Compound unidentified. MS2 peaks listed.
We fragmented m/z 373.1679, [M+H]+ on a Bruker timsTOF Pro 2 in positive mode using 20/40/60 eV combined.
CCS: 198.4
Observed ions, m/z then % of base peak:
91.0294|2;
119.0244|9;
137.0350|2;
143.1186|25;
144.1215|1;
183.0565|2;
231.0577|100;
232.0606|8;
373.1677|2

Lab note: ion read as [M+H]+, so M = 373.1679 - 1.0073 = 372.1606 Da.
Note: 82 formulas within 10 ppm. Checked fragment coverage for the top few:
C21H25ClN2O2 +0.5 ppm, 94%
C16H22F2N4O4 -0.8 ppm, 94%
C20H25N2O3P +0.9 ppm, 94%
C19H21FN4O3 +2.3 ppm, 99%
C19H24N4O2S -3.7 ppm, 94%
Final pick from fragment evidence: C19H21FN4O3, at +2.3 ppm, RDBE 11.
Fragment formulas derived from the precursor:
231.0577 C12H8FN2O2+, loss of C7H14N2O
143.1186 C7H15N2O+, loss of C12H7FN2O2
119.0244 C6H3N2O+, loss of C13H19FN2O2
These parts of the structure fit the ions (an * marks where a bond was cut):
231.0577 *C(=O)Nc1ccc(Oc2cccc(F)c2)nc1
143.1186 *N1CCN2CCOCC2C1
119.0244 *C(=O)Nc1ccc(*)nc1
Record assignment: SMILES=O=C(Nc1ccc(Oc2cccc(F)c2)nc1)N1CCN2CCOCC2C1; formula=C19H21FN4O3
